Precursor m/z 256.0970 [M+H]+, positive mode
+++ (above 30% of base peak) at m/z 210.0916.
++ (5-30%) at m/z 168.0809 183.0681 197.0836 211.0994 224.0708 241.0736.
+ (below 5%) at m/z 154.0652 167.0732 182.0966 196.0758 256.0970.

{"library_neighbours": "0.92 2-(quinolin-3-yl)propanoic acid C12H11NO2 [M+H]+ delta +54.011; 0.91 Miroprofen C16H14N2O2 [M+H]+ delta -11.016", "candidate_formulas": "C15H13NO3 (+0.7 ppm), C8H13N7OS (-2.0 ppm), C8H19ClN3O2P (-2.4 ppm), C7H17N3O5S (+3.3 ppm), C10H14ClN5O (+4.1 ppm); 12 CHNOPSFCl formulas within 5 ppm", "formula": "C15H13NO3", "neutral_losses": "CH3 (a methyl radical) to 241.0736, CH2O2 (formic acid (or H2O + CO)) to 210.0916", "smiles": "CC(C(=O)O)c1ccc2c(c1)Cc1cccnc1O2", "name": "pranoprofen", "instrument": "Orbitrap ID-X", "collision_energy": "60% (normalized)"}
